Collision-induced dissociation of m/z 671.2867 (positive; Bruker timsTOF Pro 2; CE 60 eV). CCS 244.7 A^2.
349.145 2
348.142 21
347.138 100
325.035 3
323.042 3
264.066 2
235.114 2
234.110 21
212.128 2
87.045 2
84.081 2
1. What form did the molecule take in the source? [2M+Na]+
2. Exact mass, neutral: 324.1485
3. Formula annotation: C16H21FN2O4
4. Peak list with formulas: 347.138 C16H21FN2NaO4+, 234.110 C11H17NNaO3+
5. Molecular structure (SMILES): O=C(CC1OCCCO1)N1CCCC(Oc2ncccc2F)C1
